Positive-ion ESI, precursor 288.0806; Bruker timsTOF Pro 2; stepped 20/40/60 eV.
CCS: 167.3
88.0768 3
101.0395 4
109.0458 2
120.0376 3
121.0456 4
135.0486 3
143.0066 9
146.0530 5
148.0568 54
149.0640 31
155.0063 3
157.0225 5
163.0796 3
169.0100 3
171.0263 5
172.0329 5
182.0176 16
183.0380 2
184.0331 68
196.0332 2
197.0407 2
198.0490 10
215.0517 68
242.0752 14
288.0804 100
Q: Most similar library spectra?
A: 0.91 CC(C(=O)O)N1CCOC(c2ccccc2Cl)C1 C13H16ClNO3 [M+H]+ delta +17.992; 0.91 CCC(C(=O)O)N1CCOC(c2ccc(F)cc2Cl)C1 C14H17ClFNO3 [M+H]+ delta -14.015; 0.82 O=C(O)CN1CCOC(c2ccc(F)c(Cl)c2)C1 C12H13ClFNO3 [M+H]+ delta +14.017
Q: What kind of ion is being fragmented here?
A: [M+H]+
Q: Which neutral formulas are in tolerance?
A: C22H9N (-0.6 ppm), C13H15ClFNO3 (+3.0 ppm), C16H14ClNO2 (+7.0 ppm); 40 CHNOPSFCl formulas within 10 ppm
Q: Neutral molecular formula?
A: C13H15ClFNO3
Q: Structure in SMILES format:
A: CC(C(=O)O)N1CCOC(c2ccc(F)c(Cl)c2)C1
